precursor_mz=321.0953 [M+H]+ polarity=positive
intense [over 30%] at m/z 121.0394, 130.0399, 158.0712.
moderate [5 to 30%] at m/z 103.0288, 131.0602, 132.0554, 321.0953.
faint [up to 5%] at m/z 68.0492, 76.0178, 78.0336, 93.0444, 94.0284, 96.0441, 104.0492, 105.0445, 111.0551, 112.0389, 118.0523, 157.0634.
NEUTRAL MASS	320.0885
FORMULA	C15H11F3N4O
SMILES	N#Cc1ncccc1N1CC(Oc2ccnc(C(F)(F)F)c2)C1
INSTRUMENT	Orbitrap ID-X
COLLISION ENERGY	stepped or merged NCE 20/30/60
